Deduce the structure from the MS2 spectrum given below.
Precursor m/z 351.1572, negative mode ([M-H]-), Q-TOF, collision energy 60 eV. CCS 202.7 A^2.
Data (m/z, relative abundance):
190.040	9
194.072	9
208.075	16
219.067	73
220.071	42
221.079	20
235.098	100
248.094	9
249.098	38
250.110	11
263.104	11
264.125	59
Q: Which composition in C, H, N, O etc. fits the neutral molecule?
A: C18H20N6O2
Q: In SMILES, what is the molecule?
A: CN(C)c1ncc(C=Cc2cc(C(=O)O)c3cnn(C(C)C)c3n2)cn1
Q: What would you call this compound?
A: 6-{2-[2-(dimethylamino)pyrimidin-5-yl]ethenyl}-1-(propan-2-yl)-1H-pyrazolo[3,4-b]pyridine-4-carboxylic acid
